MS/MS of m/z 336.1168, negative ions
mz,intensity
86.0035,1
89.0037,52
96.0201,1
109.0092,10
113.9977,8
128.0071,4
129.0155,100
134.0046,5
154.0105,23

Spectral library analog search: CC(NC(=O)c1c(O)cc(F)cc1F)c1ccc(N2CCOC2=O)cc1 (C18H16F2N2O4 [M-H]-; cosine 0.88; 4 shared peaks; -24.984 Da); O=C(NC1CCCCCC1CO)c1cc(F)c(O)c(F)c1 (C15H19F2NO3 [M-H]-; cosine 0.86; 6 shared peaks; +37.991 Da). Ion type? [M-H]-. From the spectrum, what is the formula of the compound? C16H17F2N3O3. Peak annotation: 154.0105 C7H2F2NO-; 134.0046 C7HFNO-; 129.0155 C6H3F2O-; 109.0092 C6H2FO-; 89.0037 C6HO-. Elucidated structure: C1CC1c1noc(C(NC(=O)c2c(O)cc(F)cc2F)C(C)C)n1. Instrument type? Bruker timsTOF Pro 2. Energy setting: 60 eV. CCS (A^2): 180.9.
